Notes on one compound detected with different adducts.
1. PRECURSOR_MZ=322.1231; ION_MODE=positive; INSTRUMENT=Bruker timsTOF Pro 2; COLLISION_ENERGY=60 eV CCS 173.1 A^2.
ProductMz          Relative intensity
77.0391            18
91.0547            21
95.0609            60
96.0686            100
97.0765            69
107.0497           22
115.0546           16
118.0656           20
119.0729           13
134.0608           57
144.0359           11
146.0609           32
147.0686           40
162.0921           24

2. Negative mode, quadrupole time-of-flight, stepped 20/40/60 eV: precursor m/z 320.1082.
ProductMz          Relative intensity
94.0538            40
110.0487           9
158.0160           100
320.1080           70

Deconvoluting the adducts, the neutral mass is 321.1158 from 322.1231 as [M+H]+, 321.1155 from 320.1082 as [M-H]-.
1. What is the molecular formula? C15H19N3O3S
2. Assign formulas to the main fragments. from the [M+H]+ precursor, 147.0686 C9H9NO+; 134.0608 C8H8NO+; 97.0765 C5H9N2+; 96.0686 C5H8N2+; 95.0609 C5H7N2+
3. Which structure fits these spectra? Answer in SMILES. Cc1ccc2c(c1)OC(C)CN2S(=O)(=O)c1c(C)n[nH]c1C
